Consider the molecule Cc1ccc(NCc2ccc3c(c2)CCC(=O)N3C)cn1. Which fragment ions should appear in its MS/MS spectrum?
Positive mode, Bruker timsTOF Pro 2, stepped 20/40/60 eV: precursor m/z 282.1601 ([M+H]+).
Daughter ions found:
[282.161, 1.00] C17H20N3O+; [174.092, 0.91] C11H12NO+; [146.097, 0.62] C10H12N+; [130.065, 0.15] C9H8N+; [144.081, 0.10] C10H10N+; [145.089, 0.09] C10H11N+; [131.073, 0.07] C9H9N+; [132.081, 0.04] C9H10N+
